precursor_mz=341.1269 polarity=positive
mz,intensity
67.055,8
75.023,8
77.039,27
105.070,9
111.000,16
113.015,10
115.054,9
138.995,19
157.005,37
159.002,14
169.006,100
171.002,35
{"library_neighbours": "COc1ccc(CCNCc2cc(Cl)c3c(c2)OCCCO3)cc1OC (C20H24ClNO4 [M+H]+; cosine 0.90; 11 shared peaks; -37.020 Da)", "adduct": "[M+H]+", "candidate_formulas": "C16H21ClN2O4 (+1.9 ppm), C14H18ClFN6O (-5.4 ppm), C16H24Cl2F2O (+7.0 ppm), C10H19F2N6O3P (-8.3 ppm); 71 CHNOPSFCl formulas within 10 ppm", "formula": "C16H21ClN2O4", "fragments": "169.006 C8H6ClO2+; 157.005 C7H6ClO2+; 77.039 C6H5+", "rdbe": "7", "groups": "urea, benzene ring, aryl chloride", "smiles": "O=C(NCc1cc(Cl)c2c(c1)OCCCO2)NCC1CCOC1", "name": "1-[(9-chloro-3,4-dihydro-2H-1,5-benzodioxepin-7-yl)methyl]-3-[(oxolan-3-yl)methyl]urea", "instrument": "Bruker timsTOF Pro 2", "collision_energy": "60 eV", "ccs": "178.7"}
